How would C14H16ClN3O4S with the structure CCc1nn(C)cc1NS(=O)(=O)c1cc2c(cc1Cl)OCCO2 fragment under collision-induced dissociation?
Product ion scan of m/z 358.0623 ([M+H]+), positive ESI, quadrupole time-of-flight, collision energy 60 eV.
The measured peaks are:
69.046 23
70.053 18
80.050 11
82.052 4
83.061 14
84.069 44
93.045 10
95.061 3
97.077 4
107.061 18
109.064 16
109.077 5
110.072 65
112.980 2
124.087 100
140.975 6
CCS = 181.7
